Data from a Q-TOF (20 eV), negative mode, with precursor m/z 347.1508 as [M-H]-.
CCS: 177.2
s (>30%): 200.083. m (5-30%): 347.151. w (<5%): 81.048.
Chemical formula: C20H20N4O2
Inferred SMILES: Cc1ncc(C(=O)NCCc2cccc(C(N)=O)c2)n1-c1ccccc1
